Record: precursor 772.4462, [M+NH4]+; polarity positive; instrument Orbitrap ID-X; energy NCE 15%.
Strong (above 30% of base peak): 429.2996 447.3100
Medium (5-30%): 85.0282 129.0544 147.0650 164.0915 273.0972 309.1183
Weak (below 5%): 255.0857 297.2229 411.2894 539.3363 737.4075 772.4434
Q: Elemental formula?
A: C39H62O14
Q: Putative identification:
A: 25(R)-3
Q: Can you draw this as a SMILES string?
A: CC1CCC2(OC1)OC1CC3C4CC(=O)C5CC(OC6OC(CO)C(O)C(O)C6OC6OC(C)C(O)C(O)C6O)CCC5(C)C4CCC3(C)C1(O)C2C
